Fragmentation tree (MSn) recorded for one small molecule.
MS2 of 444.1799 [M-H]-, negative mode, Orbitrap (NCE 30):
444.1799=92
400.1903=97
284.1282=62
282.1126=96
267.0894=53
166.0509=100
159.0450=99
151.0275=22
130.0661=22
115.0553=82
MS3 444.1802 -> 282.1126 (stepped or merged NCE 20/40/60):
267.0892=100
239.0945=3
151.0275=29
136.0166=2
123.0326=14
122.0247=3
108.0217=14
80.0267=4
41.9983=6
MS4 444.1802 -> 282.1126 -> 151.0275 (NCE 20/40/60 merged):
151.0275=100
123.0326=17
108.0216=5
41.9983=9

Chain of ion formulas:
C27H26NO5- -(C10H10O2)-> C17H16NO3-
{"formula": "C27H27NO5", "smiles": "COc1ccc(C(=O)NC2(C(=O)O)Cc3ccccc3C2)cc1OCCc1cccc(C)c1"}
